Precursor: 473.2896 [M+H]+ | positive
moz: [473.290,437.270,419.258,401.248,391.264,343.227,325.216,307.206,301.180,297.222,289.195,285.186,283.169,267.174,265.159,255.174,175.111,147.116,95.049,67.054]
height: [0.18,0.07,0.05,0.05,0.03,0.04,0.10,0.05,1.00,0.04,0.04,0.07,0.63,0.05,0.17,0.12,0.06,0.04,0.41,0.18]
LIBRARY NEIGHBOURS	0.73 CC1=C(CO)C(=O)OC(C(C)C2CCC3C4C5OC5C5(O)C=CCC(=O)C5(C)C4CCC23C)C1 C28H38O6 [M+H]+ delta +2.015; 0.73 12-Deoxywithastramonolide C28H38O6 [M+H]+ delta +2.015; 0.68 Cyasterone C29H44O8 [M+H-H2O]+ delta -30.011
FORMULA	C28H40O6
CLASS	Steroids and steroid derivatives
NP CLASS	Terpenoids > Steroids
NAME	Dihydrowithaferin A
SMILES	CC1=C(CO)C(=O)OC(C(C)C2CCC3C4CC5OC56C(O)CCC(=O)C6(C)C4CCC23C)C1
MAIN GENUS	Withania
INSTRUMENT	Orbitrap ID-X
COLLISION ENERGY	20% (normalized)
